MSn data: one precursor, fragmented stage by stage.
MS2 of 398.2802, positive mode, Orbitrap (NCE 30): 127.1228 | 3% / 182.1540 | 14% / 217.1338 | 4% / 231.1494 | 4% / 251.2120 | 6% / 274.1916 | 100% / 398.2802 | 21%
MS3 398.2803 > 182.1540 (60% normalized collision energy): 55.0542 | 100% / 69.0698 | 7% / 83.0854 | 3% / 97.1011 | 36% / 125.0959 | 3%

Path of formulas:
C24H36N3O2+ -(C13H16N2O)-> C11H20NO+
ADDUCT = [M+H]+
FORMULA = C24H35N3O2
SMILES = O=C1C(N2CCCN(C(=O)CC3CCCCC3)CC2)CCN1Cc1ccccc1
NAME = 1-benzyl-3-[4-(2-cyclohexylacetyl)-1,4-diazepan-1-yl]pyrrolidin-2-one
